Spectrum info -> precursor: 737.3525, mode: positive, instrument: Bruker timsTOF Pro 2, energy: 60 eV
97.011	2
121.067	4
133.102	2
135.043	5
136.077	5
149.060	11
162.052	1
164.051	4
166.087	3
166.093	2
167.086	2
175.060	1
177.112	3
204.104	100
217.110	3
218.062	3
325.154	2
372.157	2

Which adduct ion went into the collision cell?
[2M+H]+
Formula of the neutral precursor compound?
C21H24N2O4
Detected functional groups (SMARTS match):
amide; lactam; benzene ring
Proposed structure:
CCOc1ccccc1C(=O)NC(C)c1ccc2c(c1)OC(CC)C(=O)N2
Name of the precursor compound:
2-ethoxy-N-[1-(2-ethyl-3-oxo-3,4-dihydro-2H-1,4-benzoxazin-7-yl)ethyl]benzamide
